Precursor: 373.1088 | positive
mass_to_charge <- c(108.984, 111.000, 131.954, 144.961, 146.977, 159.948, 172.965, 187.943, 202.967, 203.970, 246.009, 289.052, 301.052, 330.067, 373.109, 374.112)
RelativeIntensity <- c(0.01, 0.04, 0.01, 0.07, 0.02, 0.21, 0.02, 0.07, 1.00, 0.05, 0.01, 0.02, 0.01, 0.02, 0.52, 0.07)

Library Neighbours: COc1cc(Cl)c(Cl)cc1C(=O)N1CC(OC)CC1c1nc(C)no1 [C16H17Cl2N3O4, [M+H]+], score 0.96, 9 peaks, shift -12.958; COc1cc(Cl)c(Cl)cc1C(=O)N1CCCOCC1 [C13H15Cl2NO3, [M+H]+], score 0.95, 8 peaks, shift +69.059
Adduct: [M+H]+
Neutral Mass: 372.1007
Formula: C17H22Cl2N2O3
Rdbe: 7
Smiles: COc1cc(Cl)c(Cl)cc1C(=O)N1CCN(C2CCOCC2)CC1
Name: 1-(4,5-dichloro-2-methoxybenzoyl)-4-(oxan-4-yl)piperazine
Instrument: Bruker timsTOF Pro 2
Collision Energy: stepped 20/40/60 eV
Ccs: 190.1
